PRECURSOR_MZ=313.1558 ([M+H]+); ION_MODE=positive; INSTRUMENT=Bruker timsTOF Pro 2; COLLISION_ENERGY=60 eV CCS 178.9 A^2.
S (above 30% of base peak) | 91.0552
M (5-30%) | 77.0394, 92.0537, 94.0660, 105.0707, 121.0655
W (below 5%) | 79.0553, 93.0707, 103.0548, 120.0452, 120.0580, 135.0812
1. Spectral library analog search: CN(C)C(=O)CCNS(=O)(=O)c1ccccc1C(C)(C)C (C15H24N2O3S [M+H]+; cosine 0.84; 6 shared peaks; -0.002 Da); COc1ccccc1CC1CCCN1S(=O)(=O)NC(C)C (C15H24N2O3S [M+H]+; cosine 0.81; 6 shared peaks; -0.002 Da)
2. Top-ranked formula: C18H20N2O3
3. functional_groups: amide; methoxy; benzene ring
4. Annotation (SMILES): CNC(=O)c1cccc(NC(=O)CCc2ccccc2OC)c1
5. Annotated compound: 3-[3-(2-methoxyphenyl)propanamido]-N-methylbenzamide
